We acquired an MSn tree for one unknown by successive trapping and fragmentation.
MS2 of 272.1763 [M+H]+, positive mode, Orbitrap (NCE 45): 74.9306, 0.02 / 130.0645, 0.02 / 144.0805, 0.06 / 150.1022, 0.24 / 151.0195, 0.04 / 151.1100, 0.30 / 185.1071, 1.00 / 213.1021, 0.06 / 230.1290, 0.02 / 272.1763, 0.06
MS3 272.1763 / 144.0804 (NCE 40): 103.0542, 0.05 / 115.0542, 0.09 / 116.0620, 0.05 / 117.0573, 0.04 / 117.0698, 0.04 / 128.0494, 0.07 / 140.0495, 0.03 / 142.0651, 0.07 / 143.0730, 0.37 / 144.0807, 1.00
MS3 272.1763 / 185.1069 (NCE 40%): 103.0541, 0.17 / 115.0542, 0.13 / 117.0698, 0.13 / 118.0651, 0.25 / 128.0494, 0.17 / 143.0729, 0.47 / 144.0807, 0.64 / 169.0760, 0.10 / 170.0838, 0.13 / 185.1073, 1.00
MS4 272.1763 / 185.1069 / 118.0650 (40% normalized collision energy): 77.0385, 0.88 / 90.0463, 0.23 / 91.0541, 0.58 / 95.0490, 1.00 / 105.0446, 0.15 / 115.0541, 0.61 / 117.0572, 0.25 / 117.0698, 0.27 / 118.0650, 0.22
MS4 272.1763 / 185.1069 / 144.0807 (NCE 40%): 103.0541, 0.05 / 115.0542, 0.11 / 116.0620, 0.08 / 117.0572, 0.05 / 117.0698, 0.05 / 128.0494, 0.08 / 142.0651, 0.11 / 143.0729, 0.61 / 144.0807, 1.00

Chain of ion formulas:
C16H22N3O+, minus C4H9NO gives C12H13N2+, minus C2H3N gives C10H10N+
FORMULA: C16H21N3O
SMILES: Cc1nn(-c2ccccc2)c(C)c1CC(=O)NC(C)C
